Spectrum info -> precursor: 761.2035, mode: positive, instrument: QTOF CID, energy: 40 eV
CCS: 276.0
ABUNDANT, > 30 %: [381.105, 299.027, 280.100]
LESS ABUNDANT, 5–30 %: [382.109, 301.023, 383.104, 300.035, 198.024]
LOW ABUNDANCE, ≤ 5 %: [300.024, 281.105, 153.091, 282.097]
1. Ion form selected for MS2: [2M+H]+
2. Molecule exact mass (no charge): 380.0977
3. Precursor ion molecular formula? C32H41N8O6S4+
4. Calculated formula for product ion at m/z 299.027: C10H11N4O3S2+
5. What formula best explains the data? C16H20N4O3S2
6. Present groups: amide, sulfonamide, benzene ring
7. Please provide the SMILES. CN(C1CCCCC1)S(=O)(=O)c1ccc(C(=O)Nc2nncs2)cc1
